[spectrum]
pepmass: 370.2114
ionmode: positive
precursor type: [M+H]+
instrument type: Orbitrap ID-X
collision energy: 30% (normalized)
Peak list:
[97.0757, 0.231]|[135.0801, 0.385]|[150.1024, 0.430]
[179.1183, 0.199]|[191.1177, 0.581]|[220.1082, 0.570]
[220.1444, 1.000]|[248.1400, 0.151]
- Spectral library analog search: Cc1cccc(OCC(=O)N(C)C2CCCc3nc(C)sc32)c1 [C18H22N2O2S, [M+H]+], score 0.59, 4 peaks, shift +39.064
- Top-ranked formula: C21H27N3O3
- Propose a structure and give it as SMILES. Cc1ccc(C)c(OCC(=O)N2CCC3CCC32c2nnc(C(C)C)o2)c1
